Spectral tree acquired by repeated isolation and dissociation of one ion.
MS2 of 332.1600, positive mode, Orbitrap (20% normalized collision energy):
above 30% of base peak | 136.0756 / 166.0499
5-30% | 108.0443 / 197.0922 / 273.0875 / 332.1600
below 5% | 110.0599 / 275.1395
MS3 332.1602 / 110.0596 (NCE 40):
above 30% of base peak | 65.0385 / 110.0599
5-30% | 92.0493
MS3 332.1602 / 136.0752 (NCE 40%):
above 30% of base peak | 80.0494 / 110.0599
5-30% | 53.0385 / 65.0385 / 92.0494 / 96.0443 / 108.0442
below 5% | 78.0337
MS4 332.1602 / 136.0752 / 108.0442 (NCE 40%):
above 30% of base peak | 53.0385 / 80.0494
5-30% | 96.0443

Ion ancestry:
C17H22N3O4+, minus C11H14N2O3 gives C6H8NO+
C17H22N3O4+, minus C9H12N2O3 gives C8H10NO+, minus C2H4 gives C6H6NO+
1. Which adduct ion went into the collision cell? [M+H]+
2. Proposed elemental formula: C17H21N3O4
3. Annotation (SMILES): c1(OC)nc(OC)ccc1C(=O)N(C)Cc1cccnc1OCC
